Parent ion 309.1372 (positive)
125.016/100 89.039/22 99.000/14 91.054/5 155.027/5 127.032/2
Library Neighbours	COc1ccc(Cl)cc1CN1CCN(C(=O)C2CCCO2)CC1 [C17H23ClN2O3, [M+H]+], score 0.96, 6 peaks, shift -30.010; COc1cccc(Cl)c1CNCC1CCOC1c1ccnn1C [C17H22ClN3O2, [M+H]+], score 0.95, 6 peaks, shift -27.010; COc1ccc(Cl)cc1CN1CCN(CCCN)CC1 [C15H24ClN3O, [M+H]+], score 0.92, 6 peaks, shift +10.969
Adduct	[M+H]+
Candidate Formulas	C11H18F2N4O4 (+1.0 ppm), C16H21ClN2O2 (+2.5 ppm), C9H15F3N8O (-7.0 ppm), C11H19ClF2N6 (-9.3 ppm); 35 CHNOPSFCl formulas within 10 ppm
Formula	C16H21ClN2O2
Fragments	155.027 C8H8ClO+; 125.016 C7H6Cl+; 99.000 C5H4Cl+; 91.054 C7H7+; 89.039 C7H5+
Smiles	C1CCC2(C(N)=O)CN(Cc3cc(Cl)ccc3OC)CC12
Instrument	Bruker timsTOF Pro 2
Collision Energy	60 eV
Ccs	170.2
